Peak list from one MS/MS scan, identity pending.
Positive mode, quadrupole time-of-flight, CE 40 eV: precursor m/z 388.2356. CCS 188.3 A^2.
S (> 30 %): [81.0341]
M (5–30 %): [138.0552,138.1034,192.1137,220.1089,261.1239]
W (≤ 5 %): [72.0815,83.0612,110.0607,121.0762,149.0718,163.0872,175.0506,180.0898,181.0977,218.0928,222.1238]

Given [M+H]+, one obtains M = 388.2356 - 1.0073 = 387.2283 Da.
43 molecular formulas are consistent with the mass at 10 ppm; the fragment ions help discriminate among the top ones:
C11H31FN9O3P +3.0 ppm, 94%
C20H29N5O3 +3.3 ppm, 100%
C18H31F2N5S +3.9 ppm, 85%
C15H30ClN9O +5.5 ppm, 100%
C14H30N9O2P +6.0 ppm, 98%
Parsimony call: C20H29N5O3 (+3.3 ppm, RDBE 9) beats C15H30ClN9O, which covers the fragments equally but needs more heteroatom kinds.
Fragment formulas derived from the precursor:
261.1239 C14H17N2O3+, loss of C6H13N3
220.1089 C11H14N3O2+, loss of C9H16N2O
192.1137 C10H14N3O+, loss of C10H16N2O2
181.0977 C9H13N2O2+, loss of C11H17N3O
138.1034 C7H12N3+, loss of C13H18N2O3
138.0552 C7H8NO2+, loss of C13H22N4O
81.0341 C5H5O+, loss of C15H25N5O2
Possible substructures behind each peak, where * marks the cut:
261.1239 *CCN(Cc1ccco1)C(=O)C1CC(=O)N(CC)C1*
220.1089 *C(=O)C1CC(=O)N(CC)C1c1nccn1C
192.1137 *C1CC(=O)N(CC)C1c1nccn1C
138.1034 *C(c1nccn1C)N(*)CC
The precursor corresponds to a C20H29N5O3 species with structure CCN1C(=O)CC(C(=O)N(CCN(C)C)Cc2ccco2)C1c1nccn1C.
